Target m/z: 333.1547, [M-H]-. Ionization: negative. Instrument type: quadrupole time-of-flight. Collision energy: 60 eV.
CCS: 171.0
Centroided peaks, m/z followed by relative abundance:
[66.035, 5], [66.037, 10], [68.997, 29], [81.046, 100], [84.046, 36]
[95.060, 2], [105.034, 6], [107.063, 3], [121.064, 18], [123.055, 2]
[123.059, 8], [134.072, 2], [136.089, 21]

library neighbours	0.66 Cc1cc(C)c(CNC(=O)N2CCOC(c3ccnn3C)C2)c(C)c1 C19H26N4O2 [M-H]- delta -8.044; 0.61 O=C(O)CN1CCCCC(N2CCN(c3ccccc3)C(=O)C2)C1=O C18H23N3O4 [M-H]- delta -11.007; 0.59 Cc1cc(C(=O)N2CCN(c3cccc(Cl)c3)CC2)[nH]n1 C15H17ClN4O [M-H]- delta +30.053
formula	C14H21F3N4O2
precursor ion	C14H20F3N4O2-
fragments	84.046 C4H6NO-; 81.046 C4H5N2-; 68.997 CF3-; 66.035 C4H4N-
groups	urea; morpholine; pyrazole; trifluoromethyl
smiles	CC(C)C(NC(=O)N1CCOC(c2ccnn2C)C1)C(F)(F)F
name	2-(1-methyl-1H-pyrazol-5-yl)-N-[(2S)-1,1,1-trifluoro-3-methylbutan-2-yl]morpholine-4-carboxamide
